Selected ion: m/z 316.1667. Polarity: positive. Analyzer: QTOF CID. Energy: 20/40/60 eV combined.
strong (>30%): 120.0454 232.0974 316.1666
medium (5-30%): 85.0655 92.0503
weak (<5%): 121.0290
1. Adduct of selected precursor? [M+H]+
2. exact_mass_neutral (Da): 315.1583
3. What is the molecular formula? C17H21N3O3
4. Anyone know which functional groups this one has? amide, benzene ring
5. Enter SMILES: CC(C)c1noc(-c2ccc(NC(=O)C3CCCCO3)cc2)n1
